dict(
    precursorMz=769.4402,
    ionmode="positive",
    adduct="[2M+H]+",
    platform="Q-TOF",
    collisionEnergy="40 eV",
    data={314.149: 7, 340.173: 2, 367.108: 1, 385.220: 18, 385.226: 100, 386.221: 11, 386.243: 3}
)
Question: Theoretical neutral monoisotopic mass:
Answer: 384.2161
Question: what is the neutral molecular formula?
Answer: C21H28N4O3
Question: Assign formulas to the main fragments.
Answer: 314.149 C17H20N3O3+
Question: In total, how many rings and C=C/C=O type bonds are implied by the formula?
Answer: 10
Question: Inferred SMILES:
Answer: c1cnc(N2CCN(CC)CC2)cc1CNC(=O)c1ccc(OC)cc1OC
